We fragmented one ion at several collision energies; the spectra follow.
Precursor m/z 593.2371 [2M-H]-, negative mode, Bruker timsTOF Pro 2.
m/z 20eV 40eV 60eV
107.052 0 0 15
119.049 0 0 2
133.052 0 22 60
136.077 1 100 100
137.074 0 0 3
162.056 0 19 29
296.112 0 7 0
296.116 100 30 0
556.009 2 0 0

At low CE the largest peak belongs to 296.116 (C15H14N5O2-); by high CE, 136.077 (C8H10NO-) is largest.
Fragments: 296.116 C15H14N5O2-; 162.056 C9H8NO2-; 136.077 C8H10NO-; 133.052 C6H5N4-; 107.052 C7H7O-
Formula: C15H15N5O2
Name: 1-[2-(3-hydroxyphenyl)ethyl]-3-{[1,2,4]triazolo[1,5-a]pyridin-2-yl}urea
Smiles: c1ccc2nc(NC(=O)NCCc3cccc(O)c3)nn2c1
